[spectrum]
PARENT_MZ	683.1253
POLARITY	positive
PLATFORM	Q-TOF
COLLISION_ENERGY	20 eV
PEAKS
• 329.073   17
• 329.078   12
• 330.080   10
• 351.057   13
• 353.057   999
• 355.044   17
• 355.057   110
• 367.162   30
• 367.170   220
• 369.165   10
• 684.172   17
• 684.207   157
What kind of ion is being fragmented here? [2M+Na]+. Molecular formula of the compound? C16H14N2O4S.
